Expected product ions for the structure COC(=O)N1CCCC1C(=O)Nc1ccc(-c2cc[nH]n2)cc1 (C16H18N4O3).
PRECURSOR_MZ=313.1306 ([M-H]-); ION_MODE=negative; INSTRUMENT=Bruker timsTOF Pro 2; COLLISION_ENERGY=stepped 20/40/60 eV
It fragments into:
158.0727 12 C9H8N3-
184.0515 46 C10H6N3O-
210.0653 3 C12H8N3O-
253.0730 100 C13H9N4O2-
281.1040 58 C15H13N4O2-
313.1338 4
